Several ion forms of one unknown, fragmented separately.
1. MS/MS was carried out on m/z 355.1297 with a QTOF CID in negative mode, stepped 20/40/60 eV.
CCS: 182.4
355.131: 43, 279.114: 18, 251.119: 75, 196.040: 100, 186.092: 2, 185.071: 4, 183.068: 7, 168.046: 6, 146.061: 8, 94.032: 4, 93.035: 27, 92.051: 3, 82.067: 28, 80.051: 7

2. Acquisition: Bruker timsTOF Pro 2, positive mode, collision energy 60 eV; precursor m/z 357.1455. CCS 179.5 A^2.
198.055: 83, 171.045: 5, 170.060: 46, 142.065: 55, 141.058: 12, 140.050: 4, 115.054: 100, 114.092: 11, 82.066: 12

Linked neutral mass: 356.1370 from 355.1297 as [M-H]-; 356.1382 from 357.1455 as [M+H]+
formula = C19H20N2O5
fragments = from the [M+H]+ precursor, 198.055 C12H8NO2+; 170.060 C11H8NO+; 142.065 C10H8N+; 141.058 C10H7N+; 82.066 C5H8N+
smiles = COCC1(C(=O)O)CCCN1C(=O)c1ncccc1Oc1ccccc1
